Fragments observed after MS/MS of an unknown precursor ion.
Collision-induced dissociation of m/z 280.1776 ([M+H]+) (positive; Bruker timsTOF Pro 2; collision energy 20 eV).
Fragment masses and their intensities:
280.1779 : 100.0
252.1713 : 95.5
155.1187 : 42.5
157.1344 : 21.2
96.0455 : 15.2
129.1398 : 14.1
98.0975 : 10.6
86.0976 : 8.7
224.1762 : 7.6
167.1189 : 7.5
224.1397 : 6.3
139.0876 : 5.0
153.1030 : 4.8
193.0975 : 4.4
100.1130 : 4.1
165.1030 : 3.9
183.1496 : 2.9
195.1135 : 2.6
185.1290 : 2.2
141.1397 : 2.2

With [M+H]+ as the ion type, we get M = 280.1776 - 1.0073 = 279.1703.
At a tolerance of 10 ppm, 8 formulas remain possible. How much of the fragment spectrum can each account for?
C10H22FN5O3 -1.2 ppm, 89%
C13H21N5O2 +2.9 ppm, 100%
C8H22ClN9 +5.9 ppm, 84%
Assigned: C13H21N5O2; ppm error +2.9; rings + double bonds 6.
Product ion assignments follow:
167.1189 C9H15N2O+, loss of C4H7N3O
157.1344 C8H17N2O+, loss of C5H5N3O
155.1187 C8H15N2O+, loss of C5H7N3O
153.1030 C8H13N2O+, loss of C5H9N3O
139.0876 C7H11N2O+, loss of C6H11N3O
129.1398 C7H17N2+, loss of C6H5N3O2
98.0975 C6H12N+, loss of C7H10N4O2
96.0455 C5H6NO+, loss of C8H16N4O
86.0976 C5H12N+, loss of C8H10N4O2
Bond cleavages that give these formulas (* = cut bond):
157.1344 *N1CCCN(CCC)C(=O)C1
155.1187 *N1CCCN(CCC)C(=O)C1
153.1030 *N1CCCN(CCC)C(=O)C1
139.0876 *CCN1CCCN(*)CC1=O
Confirmed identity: 4-(1-ethyl-1H-1,2,3-triazole-5-carbonyl)-1-propyl-1,4-diazepan-2-one, C13H21N5O2, CCCN1CCCN(C(=O)c2cnnn2CC)CC1=O
